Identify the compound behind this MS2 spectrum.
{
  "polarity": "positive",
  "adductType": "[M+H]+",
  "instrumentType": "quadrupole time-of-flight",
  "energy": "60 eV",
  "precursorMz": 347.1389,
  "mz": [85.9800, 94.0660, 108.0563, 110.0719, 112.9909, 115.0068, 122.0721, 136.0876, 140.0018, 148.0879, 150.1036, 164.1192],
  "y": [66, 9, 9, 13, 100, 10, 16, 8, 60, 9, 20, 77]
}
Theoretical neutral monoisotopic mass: 346.1309. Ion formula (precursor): C16H20ClN6O+. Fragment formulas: 140.0018 C5H3ClN3+; 122.0721 C6H8N3+; 115.0068 C4H4ClN2+; 112.9909 C4H2ClN2+; 110.0719 C5H8N3+. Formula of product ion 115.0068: C4H4ClN2+. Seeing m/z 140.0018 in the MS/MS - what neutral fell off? C11H17N3O. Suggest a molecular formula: C16H19ClN6O. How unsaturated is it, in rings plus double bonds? 10. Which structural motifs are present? amide; aniline nitrogen; piperazine; pyrazole; pyrimidine; aryl chloride. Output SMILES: CC1(c2cc(N3CCN(C(=O)c4ncncc4Cl)CC3)[nH]n2)CC1.
